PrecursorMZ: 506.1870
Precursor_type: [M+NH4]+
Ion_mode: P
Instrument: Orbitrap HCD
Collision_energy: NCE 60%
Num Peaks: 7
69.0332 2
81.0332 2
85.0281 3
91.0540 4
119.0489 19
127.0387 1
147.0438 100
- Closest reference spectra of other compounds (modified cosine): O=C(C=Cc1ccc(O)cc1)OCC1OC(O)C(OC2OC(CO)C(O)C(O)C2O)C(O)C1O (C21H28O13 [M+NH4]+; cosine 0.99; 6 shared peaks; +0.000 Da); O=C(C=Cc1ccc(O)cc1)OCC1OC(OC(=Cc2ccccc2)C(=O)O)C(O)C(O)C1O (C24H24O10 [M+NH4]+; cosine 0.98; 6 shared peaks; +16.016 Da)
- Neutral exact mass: 488.1530
- Possible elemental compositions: C21H28O13 (+0.4 ppm), C15H26F6N4O5S (+0.7 ppm), C22H23F2N6O3P (-1.1 ppm), C24H26FN2O6P (+3.9 ppm), C14H30FN8O4PS2 (-4.4 ppm); 200 CHNOPSFCl formulas within 5 ppm
- Suggest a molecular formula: C21H28O13
- What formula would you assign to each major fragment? 147.0438 C9H7O2+; 119.0489 C8H7O+; 91.0540 C7H7+; 85.0281 C4H5O2+
- Substructure-indicative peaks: 147.0438 = coumaroyl acylium, 91.0540 = benzyl/tropylium
- Class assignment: Phenylpropanoids and polyketides > Cinnamic acids and derivatives > Hydroxycinnamic acids and derivatives
- Compound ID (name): alpha-D-Glucopyranoside, beta-L-fructofuranosyl 6-O-[(2E)-3-(4-hydroxyphenyl)-1-oxo-2-propen-1-yl]-
- In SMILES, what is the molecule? O=C(C=Cc1ccc(O)cc1)OCC1OC(OC2(CO)OC(CO)C(O)C2O)C(O)C(O)C1O
